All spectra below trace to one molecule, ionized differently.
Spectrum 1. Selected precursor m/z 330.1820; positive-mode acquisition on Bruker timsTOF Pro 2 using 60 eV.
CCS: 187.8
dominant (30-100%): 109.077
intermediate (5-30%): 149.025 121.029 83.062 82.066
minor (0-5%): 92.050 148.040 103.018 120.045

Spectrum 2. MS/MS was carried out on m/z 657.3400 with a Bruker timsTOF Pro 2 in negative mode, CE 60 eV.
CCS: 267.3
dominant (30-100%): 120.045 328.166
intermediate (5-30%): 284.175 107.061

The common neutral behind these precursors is 329.1747 from 330.1820 as [M+H]+; 329.1736 from 657.3400 as [2M-H]-.
Question: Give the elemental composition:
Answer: C18H23N3O3
Question: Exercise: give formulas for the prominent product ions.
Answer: from the [M+H]+ precursor, 149.025 C8H5O3+; 121.029 C7H5O2+; 109.077 C6H9N2+; 92.050 C6H6N+; 83.062 C4H7N2+
Question: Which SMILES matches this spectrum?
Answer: Cc1nn(C(C)(C)C)cc1C(C)NC(=O)c1cccc(C(=O)O)c1
